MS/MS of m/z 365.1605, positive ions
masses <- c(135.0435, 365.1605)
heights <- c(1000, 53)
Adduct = [M+H]+
Candidate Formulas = C18H22F2N4S (-0.3 ppm), C20H20N4O3 (-0.9 ppm), C19H24O7 (+2.8 ppm); 39 CHNOPSFCl formulas within 5 ppm
Formula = C20H20N4O3
Smiles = COc1ccc(C(=O)N2CCN(c3ccc(-c4ccco4)nn3)CC2)cc1
Instrument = Orbitrap ID-X
Collision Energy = 30% (normalized)
